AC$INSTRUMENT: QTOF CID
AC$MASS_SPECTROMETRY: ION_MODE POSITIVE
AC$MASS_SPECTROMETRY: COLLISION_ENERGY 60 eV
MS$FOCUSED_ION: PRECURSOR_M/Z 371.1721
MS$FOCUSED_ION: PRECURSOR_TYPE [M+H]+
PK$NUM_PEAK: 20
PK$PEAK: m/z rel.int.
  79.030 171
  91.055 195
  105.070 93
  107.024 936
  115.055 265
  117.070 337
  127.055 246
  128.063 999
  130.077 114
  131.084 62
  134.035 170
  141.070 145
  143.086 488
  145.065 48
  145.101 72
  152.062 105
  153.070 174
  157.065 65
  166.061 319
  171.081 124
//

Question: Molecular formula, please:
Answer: C19H22N4O4
Question: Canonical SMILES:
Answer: COCc1cc(NC(=O)N2CCC(c3ccccc3C(=O)O)CC2)ncn1
Question: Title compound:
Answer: 2-(1-{[6-(methoxymethyl)pyrimidin-4-yl]carbamoyl}piperidin-4-yl)benzoic acid
